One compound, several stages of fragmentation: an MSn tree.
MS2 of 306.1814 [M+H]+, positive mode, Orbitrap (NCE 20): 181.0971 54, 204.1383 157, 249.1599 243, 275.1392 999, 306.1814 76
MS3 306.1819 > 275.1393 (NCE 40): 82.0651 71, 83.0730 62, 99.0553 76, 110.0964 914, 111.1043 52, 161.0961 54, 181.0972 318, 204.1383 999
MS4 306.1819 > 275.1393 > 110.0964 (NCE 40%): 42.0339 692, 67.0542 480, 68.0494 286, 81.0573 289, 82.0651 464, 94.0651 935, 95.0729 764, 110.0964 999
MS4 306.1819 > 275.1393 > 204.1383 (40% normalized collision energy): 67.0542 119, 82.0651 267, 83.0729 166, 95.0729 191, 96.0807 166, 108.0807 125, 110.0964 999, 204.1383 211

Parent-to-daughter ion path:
C16H24N3O3+ -(CH5N)-> C15H19N2O3+ -(C8H7NO3)-> C7H12N+
C16H24N3O3+ -(CH5N)-> C15H19N2O3+ -(C2HNO2)-> C13H18NO+
FORMULA	C16H23N3O3
SMILES	CNC(=O)NC(=O)CN1CCC(COc2ccccc2)CC1
